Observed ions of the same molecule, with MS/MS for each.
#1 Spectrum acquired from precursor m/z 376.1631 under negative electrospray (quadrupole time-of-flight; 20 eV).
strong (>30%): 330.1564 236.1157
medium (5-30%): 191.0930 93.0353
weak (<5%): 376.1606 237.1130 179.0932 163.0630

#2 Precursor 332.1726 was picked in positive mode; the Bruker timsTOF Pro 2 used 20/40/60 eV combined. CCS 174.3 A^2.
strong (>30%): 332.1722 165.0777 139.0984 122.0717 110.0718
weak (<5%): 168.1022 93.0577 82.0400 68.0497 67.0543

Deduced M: 331.1649 from 376.1631 as [M+HCOO]-, 331.1653 from 332.1726 as [M+H]+.
1. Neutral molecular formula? C16H21N5O3
2. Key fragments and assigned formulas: from the [M+HCOO]- precursor, 330.1564 C16H20N5O3-, 236.1157 C10H14N5O2-, 93.0353 C6H5O-
3. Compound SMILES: C(=O)(NCc1nnc2n1CCC2)NCC(O)COc1ccccc1
4. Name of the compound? 1-(2-hydroxy-3-phenoxypropyl)-3-({5H,6H,7H-pyrrolo[2,1-c][1,2,4]triazol-3-yl}methyl)urea
